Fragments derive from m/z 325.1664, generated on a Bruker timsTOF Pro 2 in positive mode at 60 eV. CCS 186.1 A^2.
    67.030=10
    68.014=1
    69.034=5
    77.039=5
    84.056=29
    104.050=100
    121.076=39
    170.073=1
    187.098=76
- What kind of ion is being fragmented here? [M+H]+
- Formula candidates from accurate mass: C11H20N10S (-0.6 ppm), C18H20N4O2 (+1.5 ppm), C13H20F4N4O (+5.6 ppm), C11H25N4O5P (+8.8 ppm); 35 CHNOPSFCl formulas within 10 ppm
- What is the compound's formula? C18H20N4O2
- Label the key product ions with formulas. 121.076 C7H9N2+; 104.050 C7H6N+; 77.039 C6H5+; 69.034 C4H5O+
- Suggested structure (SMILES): N#CC1(c2nc(-c3cccnc3OC3CCCC3)no2)CCCC1
